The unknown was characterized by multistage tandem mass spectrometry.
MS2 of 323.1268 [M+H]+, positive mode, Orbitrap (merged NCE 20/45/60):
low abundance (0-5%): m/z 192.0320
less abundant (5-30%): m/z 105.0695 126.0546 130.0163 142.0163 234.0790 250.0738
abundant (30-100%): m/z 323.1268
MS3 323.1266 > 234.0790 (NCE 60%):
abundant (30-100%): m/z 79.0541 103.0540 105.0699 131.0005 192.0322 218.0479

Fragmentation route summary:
C15H20ClN4O2+ -(C3H7NO2)-> C12H13ClN3+
Molecular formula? C15H19ClN4O2. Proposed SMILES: c1nc(N2C3CCC2CC2(C3)CN(C)C(=O)CO2)ncc1Cl.
